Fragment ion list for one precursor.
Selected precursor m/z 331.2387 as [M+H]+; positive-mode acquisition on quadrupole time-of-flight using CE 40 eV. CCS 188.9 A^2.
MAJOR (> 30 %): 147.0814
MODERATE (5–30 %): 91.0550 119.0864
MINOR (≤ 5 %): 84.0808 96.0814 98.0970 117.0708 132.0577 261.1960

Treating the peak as [M+H]+ leaves a neutral of 331.2387 - 1.0073 = 330.2314 Da.
Within 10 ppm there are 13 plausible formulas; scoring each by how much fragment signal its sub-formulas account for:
C13H30N8S 0.0 ppm, 99%
C17H31FN2O3 -1.4 ppm, 99%
C20H30N2O2 +2.1 ppm, 100%
C15H31ClN6 +4.7 ppm, 86%
C13H27FN8O +6.8 ppm, 19%
No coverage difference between C20H30N2O2 and C13H30N8S was observed; formula = C20H30N2O2 (+2.1 ppm, RDBE 7).
Top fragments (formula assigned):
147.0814 C10H11O+, loss of C10H20N2O
119.0864 C9H11+, loss of C11H20N2O2
91.0550 C7H7+, loss of C13H24N2O2; benzyl/tropylium
Thus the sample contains 2-methyl-N-({1-[4-(propan-2-yl)benzoyl]piperidin-3-yl}methyl)propanamide (C20H30N2O2), drawn as CC(C)C(=O)NCC1CCCN(C(=O)c2ccc(C(C)C)cc2)C1.
